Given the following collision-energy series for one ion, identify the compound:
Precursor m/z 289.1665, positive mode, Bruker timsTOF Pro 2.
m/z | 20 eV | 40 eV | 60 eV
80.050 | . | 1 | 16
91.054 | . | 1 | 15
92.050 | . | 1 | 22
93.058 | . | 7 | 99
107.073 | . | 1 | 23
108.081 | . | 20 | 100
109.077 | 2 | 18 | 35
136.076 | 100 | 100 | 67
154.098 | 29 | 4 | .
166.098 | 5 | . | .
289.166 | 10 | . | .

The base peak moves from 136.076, C8H10NO+, at the lowest energy to 108.081, C7H10N+, at the highest.
1. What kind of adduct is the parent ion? [M+H]+
2. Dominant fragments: 154.098 C7H12N3O+, 136.076 C8H10NO+, 109.077 C6H9N2+, 108.081 C7H10N+, 107.073 C7H9N+, 93.058 C6H7N+, 92.050 C6H6N+, 80.050 C5H6N+
3. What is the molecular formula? C15H20N4O2
4. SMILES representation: c1(=O)[nH]c(C)cc(C)c1CNC(=O)Cn1nc(C)cc1C
